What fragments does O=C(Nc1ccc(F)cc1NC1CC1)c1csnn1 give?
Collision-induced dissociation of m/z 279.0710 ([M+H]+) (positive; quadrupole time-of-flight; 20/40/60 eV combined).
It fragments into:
84.9743(96)
137.0514(67)
149.0518(100)
150.0608(48)
165.0829(36)
167.0985(52)
177.0466(72)
217.0784(31)
